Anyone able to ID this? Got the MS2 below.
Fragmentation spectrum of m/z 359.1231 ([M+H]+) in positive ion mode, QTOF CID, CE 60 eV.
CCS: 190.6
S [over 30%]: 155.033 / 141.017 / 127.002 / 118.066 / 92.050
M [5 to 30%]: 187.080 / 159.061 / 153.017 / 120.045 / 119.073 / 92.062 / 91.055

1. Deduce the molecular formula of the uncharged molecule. C19H19FN2O2S
2. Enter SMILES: O=C(CCSc1ccccc1F)Nc1cccc(C(=O)NC2CC2)c1
3. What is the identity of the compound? N-cyclopropyl-3-{3-[(2-fluorophenyl)sulfanyl]propanamido}benzamide
